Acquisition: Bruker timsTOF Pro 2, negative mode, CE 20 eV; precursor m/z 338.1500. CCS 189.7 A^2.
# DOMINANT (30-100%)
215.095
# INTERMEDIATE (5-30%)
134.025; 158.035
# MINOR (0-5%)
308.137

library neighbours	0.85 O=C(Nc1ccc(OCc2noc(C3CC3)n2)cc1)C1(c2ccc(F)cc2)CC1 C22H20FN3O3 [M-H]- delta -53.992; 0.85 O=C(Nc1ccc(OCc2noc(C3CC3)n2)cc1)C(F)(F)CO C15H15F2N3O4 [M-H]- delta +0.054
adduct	[M-H]-
candidate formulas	C16H25ClF3NO (-1.2 ppm), C11H22F5N3O3 (-2.5 ppm), C19H21N3O3 (-3.0 ppm), C15H17N9O (+4.9 ppm), C13H27Cl2N5O (-5.9 ppm); 44 CHNOPSFCl formulas within 10 ppm
formula	C19H21N3O3
fragments	308.137 C18H18N3O2-, 215.095 C13H13NO2-, 158.035 C8H4N3O-, 134.025 C7H4NO2-
smiles	O=C(Nc1ccc(OCc2noc(C3CC3)n2)cc1)C1CC=CCC1
